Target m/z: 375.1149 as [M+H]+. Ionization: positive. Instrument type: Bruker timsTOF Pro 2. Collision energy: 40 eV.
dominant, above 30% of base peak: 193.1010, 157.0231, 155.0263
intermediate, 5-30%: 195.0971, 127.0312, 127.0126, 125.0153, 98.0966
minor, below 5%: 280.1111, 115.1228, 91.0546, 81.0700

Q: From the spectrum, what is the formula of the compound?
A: C16H23ClN2O4S
Q: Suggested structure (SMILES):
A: COc1ccc(Cl)cc1CC(=O)N1CCCCC1CNS(C)(=O)=O
